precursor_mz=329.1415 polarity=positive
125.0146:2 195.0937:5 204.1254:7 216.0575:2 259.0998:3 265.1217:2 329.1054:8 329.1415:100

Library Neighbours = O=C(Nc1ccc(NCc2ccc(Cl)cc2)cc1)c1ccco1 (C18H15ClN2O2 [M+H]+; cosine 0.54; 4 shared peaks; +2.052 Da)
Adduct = [M+H]+
Neutral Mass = 328.1342
Candidate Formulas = C19H21ClN2O (-0.1 ppm), C12H20F4N4S (-0.8 ppm), C17H25FOS2 (+3.5 ppm), C13H25FO6S (-4.2 ppm), C11H19F3N4O4 (-4.9 ppm); 25 CHNOPSFCl formulas within 5 ppm
Formula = C19H21ClN2O
Fragments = 259.0998 C15H16ClN2+, 204.1254 C12H16N2O+
Rdbe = 10
Groups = ketone, aniline nitrogen, benzene ring, piperidine, aryl chloride
Smiles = CC1CCN(c2cc(N)cc(C(=O)c3ccc(Cl)cc3)c2)CC1
Instrument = Orbitrap ID-X
Collision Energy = NCE 20%
